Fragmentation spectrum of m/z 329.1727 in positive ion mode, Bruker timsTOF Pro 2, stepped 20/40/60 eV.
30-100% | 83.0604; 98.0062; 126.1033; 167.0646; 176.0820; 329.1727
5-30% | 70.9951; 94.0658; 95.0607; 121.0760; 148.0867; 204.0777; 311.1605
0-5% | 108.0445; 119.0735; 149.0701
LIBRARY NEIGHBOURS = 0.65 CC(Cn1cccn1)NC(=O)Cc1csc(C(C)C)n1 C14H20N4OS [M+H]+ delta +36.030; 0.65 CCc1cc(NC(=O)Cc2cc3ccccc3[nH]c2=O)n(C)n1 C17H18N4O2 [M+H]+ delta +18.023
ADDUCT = [M+H]+
CANDIDATE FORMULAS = C16H20N6O2 (+2.0 ppm), C10H22F2N6O4 (-5.0 ppm), C10H25ClN6O4 (+8.7 ppm); 45 CHNOPSFCl formulas within 10 ppm
FORMULA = C16H20N6O2
PRECURSOR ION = C16H21N6O2+
FRAGMENTS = 204.0777 C10H10N3O2+; 176.0820 C9H10N3O+; 126.1033 C6H12N3+; 95.0607 C5H7N2+; 83.0604 C4H7N2+
SMILES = Cc1nc2cc(=O)[nH]n2c(C)c1CC(=O)N(C)CCc1c[nH]cn1
